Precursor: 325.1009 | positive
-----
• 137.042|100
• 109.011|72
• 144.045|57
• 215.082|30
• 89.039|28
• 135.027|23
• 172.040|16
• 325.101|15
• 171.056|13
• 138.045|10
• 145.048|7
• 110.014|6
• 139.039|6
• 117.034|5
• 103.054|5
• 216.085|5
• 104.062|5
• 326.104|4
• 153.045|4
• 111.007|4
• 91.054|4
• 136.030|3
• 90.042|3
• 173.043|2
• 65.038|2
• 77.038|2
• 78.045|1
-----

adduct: [M+H]+
candidate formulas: C18H16N2O2S (+1.2 ppm), C10H12N8O5 (+1.7 ppm), C17H18ClFO3 (+2.4 ppm), C11H13FN8OS (+5.9 ppm), C13H22FO4PS (-7.5 ppm); 71 CHNOPSFCl formulas within 10 ppm
formula: C18H16N2O2S
fragments: 144.045 C9H6NO+, 137.042 C8H9S+, 109.011 C6H5S+
smiles: O=C(NCCSc1ccccc1)c1cc2ccccc2c(=O)[nH]1
instrument: Bruker timsTOF Pro 2
collision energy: 20/40/60 eV combined
ccs: 174.5
